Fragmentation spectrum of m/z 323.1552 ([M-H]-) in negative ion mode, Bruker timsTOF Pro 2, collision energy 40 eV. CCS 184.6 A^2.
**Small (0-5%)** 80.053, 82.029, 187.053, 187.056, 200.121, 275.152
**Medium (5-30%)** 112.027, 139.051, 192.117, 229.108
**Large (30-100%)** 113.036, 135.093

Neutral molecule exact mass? 324.1620
Annotated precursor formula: C15H23N4O2S-
Give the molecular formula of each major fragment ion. 139.051 C6H7N2O2-; 135.093 C8H11N2-; 113.036 C4H5N2O2-
Label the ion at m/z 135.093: C8H11N2-
Mass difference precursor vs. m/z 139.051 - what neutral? C9H16N2S
Predicted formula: C15H24N4O2S
double_bond_equivalents: 6
Which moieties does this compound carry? amide; thioether; imidazole
In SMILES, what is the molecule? CNC(=O)C(CCSC)NC(=O)c1cnc2n1CCC(C)C2
